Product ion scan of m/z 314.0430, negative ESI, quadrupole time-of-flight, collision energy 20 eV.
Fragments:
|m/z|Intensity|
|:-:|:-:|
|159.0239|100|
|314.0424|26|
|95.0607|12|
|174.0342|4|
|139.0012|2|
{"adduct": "[M-H]-", "formula": "C9H12F3N3O4S", "smiles": "Cc1cnn(C)c1S(=O)(=O)NC(CC(F)(F)F)C(=O)O"}
